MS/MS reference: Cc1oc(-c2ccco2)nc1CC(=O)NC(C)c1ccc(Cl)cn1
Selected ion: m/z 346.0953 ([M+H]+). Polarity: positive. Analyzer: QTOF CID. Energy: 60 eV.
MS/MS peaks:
	69.0341,89
	76.0190,42
	77.0394,77
	78.0368,54
	94.0294,528
	95.0134,392
	104.0500,182
	105.0574,87
	111.9954,274
	114.0110,32
	140.0266,999
	162.0553,214
